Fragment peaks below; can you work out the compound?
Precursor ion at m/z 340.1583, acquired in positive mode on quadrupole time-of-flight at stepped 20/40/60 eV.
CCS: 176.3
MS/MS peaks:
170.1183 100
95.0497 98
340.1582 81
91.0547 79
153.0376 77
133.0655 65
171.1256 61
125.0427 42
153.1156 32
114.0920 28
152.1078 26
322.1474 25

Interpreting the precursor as [M+H]+ gives M = 340.1583 - 1.0073, i.e. 339.1510 Da.
At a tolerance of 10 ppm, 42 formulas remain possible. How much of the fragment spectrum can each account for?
C17H25NO4S +1.8 ppm, 100%
C11H26N5O3PS +4.8 ppm, 90%
C15H22FN5OS -5.6 ppm, 96%
C10H22FN7O3S +6.3 ppm, 90%
C14H21N5O5 -9.6 ppm, 96%
C17H25NO4S accounts for the largest share of fragment intensity and is selected (+1.8 ppm, RDBE 6).
With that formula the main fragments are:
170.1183 C9H16NO2+, loss of C8H10O2S
153.0376 C8H9OS+, loss of C9H17NO3
133.0655 C9H9O+, loss of C8H17NO3S
95.0497 C6H7O+, loss of C11H19NO3S
91.0547 C7H7+, loss of C10H19NO4S
The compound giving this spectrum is 1-(2,5-dimethylbenzenesulfonyl)-N-(1-hydroxypropan-2-yl)cyclopentane-1-carboxamide, C17H25NO4S, SMILES CC(CO)NC(=O)C1(S(=O)(=O)c2cc(C)ccc2C)CCCC1.
